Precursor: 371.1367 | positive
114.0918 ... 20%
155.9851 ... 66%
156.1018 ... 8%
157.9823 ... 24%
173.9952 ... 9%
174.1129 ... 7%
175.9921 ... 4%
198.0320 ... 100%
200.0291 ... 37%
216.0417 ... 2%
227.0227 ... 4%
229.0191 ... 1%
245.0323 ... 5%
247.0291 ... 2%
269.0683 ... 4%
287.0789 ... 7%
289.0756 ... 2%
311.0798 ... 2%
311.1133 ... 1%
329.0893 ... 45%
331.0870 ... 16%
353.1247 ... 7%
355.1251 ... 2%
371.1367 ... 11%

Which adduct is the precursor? [M+H]+. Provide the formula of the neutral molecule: C17H23ClN2O5. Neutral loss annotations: C3H6 (propene) to 329.0893. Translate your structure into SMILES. c1(OC(C)C)ncc(C(=O)N(CCC(=O)O)C2CCOCC2)cc1Cl. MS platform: Bruker timsTOF Pro 2. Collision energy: 20 eV. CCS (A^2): 190.3.
